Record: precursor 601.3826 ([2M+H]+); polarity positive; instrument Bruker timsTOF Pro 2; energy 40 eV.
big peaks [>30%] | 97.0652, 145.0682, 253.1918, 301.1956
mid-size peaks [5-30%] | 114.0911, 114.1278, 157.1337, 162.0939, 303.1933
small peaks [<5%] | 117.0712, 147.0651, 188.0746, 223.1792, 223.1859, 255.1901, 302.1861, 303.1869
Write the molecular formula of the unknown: C15H28N2O2S. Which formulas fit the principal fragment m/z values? 253.1918 C14H25N2O2+, 223.1792 C13H23N2O+, 162.0939 C7H16NOS+, 157.1337 C8H17N2O+, 145.0682 C7H13OS+, 114.1278 C7H16N+, 114.0911 C6H12NO+, 97.0652 C6H9O+. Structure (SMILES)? CSC1(CNC(=O)NCC2(C)CCCC2)CCOCC1.
